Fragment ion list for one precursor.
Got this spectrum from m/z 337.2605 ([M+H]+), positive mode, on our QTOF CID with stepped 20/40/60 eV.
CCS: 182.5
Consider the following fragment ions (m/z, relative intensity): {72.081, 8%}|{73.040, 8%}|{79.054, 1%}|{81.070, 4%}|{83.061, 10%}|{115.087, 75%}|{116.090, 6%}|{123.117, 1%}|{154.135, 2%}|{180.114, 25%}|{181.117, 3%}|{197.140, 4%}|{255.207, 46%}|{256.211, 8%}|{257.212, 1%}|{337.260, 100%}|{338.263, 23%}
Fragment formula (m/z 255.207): C14H27N2O2+. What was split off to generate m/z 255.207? C4H6N2. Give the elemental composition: C18H32N4O2. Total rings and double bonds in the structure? 5. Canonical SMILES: Cc1nccn1CC(C)CNC(=O)NC(C)(CO)C1CCCCC1.
